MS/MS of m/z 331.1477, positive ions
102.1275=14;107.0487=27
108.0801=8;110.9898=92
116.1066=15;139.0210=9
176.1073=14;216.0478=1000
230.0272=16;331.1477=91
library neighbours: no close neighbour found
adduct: [M+H]+
candidate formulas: C16H16F2N6 (-0.1 ppm), C18H22N2O2S (+0.7 ppm), C17H24ClFO3 (+1.9 ppm); 30 CHNOPSFCl formulas within 5 ppm
formula: C18H22N2O2S
fragments: 216.0478 C12H10NOS+, 110.9898 C5H3OS+
groups: amide; tertiary amine; benzene ring; morpholine; thiophene
smiles: CC1CN(Cc2ccc(NC(=O)c3cccs3)cc2)CC(C)O1
instrument: Orbitrap ID-X
collision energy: NCE 20%
